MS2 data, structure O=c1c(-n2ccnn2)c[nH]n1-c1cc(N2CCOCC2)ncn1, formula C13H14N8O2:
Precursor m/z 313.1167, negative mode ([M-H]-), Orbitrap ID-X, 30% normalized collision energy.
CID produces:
285.1095/1.00,188.0459/0.87,257.1146/0.81,313.1154/0.63 C13H13N8O2-,230.1038/0.27 C11H12N5O-,179.0933/0.18,149.0352/0.15,106.0169/0.11,271.0940/0.11,213.0774/0.09 C11H9N4O-,163.0508/0.09,258.0987/0.09,41.9981/0.09 CNO-,203.0935/0.07,136.0147/0.07,231.0891/0.06,110.0356/0.05,85.0290/0.05,204.0883/0.05 C9H10N5O-
